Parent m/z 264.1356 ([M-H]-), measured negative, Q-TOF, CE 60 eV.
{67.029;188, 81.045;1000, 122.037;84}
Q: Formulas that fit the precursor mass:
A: C13H19N3O3 (+0.9 ppm), C7H20N7O2P (+4.8 ppm), C12H24ClNO3 (-6.0 ppm), C13H19F4N (-9.4 ppm); 10 CHNOPSFCl formulas within 10 ppm
Q: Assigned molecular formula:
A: C13H19N3O3
Q: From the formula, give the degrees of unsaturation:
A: 6
Q: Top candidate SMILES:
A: OC(=O)CN(C(=O)c1cncn1C)C1CCCCC1
